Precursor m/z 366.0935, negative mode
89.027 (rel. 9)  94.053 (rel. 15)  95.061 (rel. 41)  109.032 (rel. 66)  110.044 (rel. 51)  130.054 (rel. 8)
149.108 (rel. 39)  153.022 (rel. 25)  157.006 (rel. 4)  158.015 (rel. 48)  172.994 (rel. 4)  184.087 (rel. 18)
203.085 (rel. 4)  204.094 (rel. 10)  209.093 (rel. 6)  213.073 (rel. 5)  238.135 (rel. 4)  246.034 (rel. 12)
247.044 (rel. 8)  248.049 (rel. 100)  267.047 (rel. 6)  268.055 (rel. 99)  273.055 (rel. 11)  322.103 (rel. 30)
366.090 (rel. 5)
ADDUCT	[M-H]-
FORMULA	C16H18FN3O4S
FRAGMENTS	322.103 C15H17FN3O2S-; 248.049 C11H10N3O2S-; 246.034 C11H8N3O2S-; 149.108 C9H13N2-; 95.061 C5H7N2-; 94.053 C5H6N2-; 89.027 C6H3N-
SMILES	c1c(C(=O)O)ccc(NS(=O)(=O)c2cn(CC3CC3)c(CC)n2)c1F
INSTRUMENT	Bruker timsTOF Pro 2
COLLISION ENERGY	40 eV
CCS	195.5
